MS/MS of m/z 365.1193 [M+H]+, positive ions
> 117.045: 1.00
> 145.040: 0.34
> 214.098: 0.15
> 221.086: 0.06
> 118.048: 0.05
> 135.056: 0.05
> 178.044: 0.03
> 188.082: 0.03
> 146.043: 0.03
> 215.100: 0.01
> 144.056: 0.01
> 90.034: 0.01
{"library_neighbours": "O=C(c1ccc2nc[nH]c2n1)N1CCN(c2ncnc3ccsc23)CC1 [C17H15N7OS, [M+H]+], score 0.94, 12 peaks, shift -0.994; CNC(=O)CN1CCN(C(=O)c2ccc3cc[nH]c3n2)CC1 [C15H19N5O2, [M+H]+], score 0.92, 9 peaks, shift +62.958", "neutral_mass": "364.1106", "candidate_formulas": "C15H25O6PS (+3.0 ppm), C18H16N6OS (+3.8 ppm), C17H23F3OS2 (-6.1 ppm), C8H17F4N8O2P (-7.7 ppm), C9H17ClF4N8O (-8.2 ppm); 124 CHNOPSFCl formulas within 10 ppm", "formula": "C18H16N6OS", "fragments": "221.086 C10H13N4S+; 214.098 C12H12N3O+; 178.044 C8H8N3S+; 145.040 C8H5N2O+; 117.045 C7H5N2+", "groups": "amide, pyridine, piperazine, thiophene, pyrimidine", "smiles": "O=C(c1ccc2cc[nH]c2n1)N1CCN(c2ncnc3ccsc23)CC1", "instrument": "Bruker timsTOF Pro 2", "collision_energy": "40 eV"}
